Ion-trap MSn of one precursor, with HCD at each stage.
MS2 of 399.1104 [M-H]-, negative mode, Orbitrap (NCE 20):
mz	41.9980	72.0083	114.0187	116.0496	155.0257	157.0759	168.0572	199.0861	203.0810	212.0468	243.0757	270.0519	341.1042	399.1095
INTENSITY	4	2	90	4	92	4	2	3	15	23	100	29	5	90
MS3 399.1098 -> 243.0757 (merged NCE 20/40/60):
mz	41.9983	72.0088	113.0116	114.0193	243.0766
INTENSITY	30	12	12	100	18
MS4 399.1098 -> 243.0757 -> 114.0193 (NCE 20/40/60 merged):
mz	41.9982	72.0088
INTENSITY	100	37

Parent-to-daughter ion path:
C21H20ClN2O4- -(C8H9ClO)-> C13H11N2O3- -(C9H7N)-> C4H4NO3-
Question: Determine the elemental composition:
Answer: C21H21ClN2O4
Question: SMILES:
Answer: Cc1cc(OCC(=O)NC(Cc2c[nH]c3ccccc23)C(=O)O)cc(C)c1Cl
